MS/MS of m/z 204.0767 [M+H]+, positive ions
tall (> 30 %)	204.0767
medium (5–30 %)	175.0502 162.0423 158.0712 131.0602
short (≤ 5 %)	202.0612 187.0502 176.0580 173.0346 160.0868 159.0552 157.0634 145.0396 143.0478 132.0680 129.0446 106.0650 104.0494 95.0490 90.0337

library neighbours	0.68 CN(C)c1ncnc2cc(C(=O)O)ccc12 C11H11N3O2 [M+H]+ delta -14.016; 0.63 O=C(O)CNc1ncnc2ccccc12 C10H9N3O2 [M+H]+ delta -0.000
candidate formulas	C10H9N3O2 (-0.3 ppm), C5H10ClN7 (+4.0 ppm), C5H12F3N3S (-4.8 ppm); 4 CHNOPSFCl formulas within 5 ppm
formula	C10H9N3O2
smiles	CNc1ncnc2cc(C(=O)O)ccc12
name	4-(methylamino)quinazoline-7-carboxylic acid
instrument	Orbitrap ID-X, MSn scans merged into one pseudo-MS2
collision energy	NCE 20/40/60 merged
